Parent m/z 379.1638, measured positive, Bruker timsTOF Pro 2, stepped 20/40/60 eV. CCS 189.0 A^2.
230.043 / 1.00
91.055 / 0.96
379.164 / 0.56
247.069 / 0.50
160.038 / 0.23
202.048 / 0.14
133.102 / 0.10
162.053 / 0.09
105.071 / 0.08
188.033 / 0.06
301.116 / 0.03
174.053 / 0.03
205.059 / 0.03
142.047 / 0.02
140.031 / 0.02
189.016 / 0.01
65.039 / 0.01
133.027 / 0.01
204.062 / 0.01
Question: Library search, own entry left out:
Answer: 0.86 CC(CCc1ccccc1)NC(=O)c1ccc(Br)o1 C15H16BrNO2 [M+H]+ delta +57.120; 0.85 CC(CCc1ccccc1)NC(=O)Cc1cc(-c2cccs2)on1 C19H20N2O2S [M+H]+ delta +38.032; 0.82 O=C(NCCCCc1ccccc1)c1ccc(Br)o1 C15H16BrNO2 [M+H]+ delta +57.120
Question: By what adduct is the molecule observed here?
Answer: [M+H]+
Question: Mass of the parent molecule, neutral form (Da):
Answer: 378.1555
Question: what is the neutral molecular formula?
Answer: C20H21F3N2O2
Question: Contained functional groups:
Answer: amide; benzene ring; trifluoromethyl
Question: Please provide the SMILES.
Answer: CC(=O)Nc1cc(C(=O)NCC(C)(C)c2ccccc2)cc(C(F)(F)F)c1
